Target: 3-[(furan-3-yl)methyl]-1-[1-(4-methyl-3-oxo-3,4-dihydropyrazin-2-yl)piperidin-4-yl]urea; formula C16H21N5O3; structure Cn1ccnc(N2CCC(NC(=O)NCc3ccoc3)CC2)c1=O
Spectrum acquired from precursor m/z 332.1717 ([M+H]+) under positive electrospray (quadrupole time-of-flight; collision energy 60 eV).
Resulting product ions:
192.113 ... 59 [C10H14N3O+]; 190.099 ... 40 [C10H12N3O+]; 164.082 ... 468 [C8H10N3O+]; 162.067 ... 77 [C8H8N3O+]; 150.066 ... 121 [C7H8N3O+]; 138.067 ... 1000 [C6H8N3O+]; 137.071 ... 46 [C7H9N2O+]; 136.088 ... 48 [C7H10N3+]; 136.051 ... 44 [C6H6N3O+]; 126.066 ... 89 [C5H8N3O+]; 125.059 ... 88; 111.056 ... 539 [C5H7N2O+]; 110.071 ... 65 [C5H8N3+]; 109.040 ... 142 [C5H5N2O+]; 95.060 ... 57 [C5H7N2+]; 83.060 ... 218 [C4H7N2+]; 82.065 ... 41 [C5H8N+]; 81.045 ... 60 [C4H5N2+]; 81.033 ... 201 [C5H5O+]; 80.049 ... 79 [C5H6N+]
CCS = 176.7
